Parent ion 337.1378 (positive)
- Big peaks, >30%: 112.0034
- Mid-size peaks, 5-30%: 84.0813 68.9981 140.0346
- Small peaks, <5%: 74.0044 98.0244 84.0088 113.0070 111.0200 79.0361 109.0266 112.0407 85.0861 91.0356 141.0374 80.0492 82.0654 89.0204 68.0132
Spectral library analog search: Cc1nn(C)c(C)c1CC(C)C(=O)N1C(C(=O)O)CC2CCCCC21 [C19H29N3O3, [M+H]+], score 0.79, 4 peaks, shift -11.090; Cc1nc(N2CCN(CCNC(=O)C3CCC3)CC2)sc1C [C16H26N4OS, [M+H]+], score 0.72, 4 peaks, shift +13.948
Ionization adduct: [M+H]+
Candidate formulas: C10H21N6O5P (-1.7 ppm), C14H19F3N2O4 (+2.5 ppm), C12H24F4N2S2 (-3.5 ppm), C9H18ClFN10O (-9.6 ppm), C10H21F4N4O2P (-9.8 ppm); 65 CHNOPSFCl formulas within 10 ppm
Which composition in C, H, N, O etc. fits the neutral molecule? C14H19F3N2O4
What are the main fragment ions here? 140.0346 C6H6NO3+, 112.0034 C4H2NO3+, 84.0813 C5H10N+
RDBE: 5
Give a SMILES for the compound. CCOc1cc(C(=O)N2CC(C)(C)OC(C)(C(F)(F)F)C2)on1
Known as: 4-(3-ethoxy-1,2-oxazole-5-carbonyl)-2,2,6-trimethyl-6-(trifluoromethyl)morpholine
Instrument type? Bruker timsTOF Pro 2
Which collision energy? 60 eV
Collision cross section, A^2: 173.3
